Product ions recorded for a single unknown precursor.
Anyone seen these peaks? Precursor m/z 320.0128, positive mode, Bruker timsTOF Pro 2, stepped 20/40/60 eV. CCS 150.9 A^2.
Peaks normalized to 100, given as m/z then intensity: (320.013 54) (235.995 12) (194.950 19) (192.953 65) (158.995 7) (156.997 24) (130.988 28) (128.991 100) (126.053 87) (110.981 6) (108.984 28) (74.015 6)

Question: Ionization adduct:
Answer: [M+H]+
Question: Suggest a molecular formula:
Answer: C10H10ClF4NO2S
Question: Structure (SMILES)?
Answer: CN(CCC(F)(F)F)S(=O)(=O)c1cc(F)ccc1Cl
Question: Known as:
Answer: 2-chloro-5-fluoro-N-methyl-N-(3,3,3-trifluoropropyl)benzene-1-sulfonamide
